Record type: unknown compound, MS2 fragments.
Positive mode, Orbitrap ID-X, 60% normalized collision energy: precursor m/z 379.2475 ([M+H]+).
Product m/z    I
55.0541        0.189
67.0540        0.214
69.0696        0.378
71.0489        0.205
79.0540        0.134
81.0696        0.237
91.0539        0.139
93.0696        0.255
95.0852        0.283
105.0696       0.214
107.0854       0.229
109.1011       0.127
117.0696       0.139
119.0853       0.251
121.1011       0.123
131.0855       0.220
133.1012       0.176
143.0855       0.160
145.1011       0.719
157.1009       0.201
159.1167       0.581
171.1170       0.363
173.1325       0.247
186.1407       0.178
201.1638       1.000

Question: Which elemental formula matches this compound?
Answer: C22H34O5
Question: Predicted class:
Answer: Prenol lipids / Diterpenoids
Question: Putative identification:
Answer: 17-Acetoxygrindelic acid
Question: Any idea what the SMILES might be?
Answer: CC(=O)OCC1=CCC2C(C)(C)CCCC2(C)C12CCC(C)(CC(=O)O)O2
